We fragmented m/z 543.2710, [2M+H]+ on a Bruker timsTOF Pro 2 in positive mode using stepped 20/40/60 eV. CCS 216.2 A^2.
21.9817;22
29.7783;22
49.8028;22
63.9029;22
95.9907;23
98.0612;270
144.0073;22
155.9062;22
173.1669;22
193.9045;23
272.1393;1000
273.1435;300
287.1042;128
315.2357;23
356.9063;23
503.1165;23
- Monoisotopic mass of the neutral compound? 271.1321
- Formula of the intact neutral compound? C15H17N3O2
- Substructures: lactam; benzene ring
- Deduced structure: CCc1ccccc1-c1noc(C2CC(=O)N(C)C2)n1
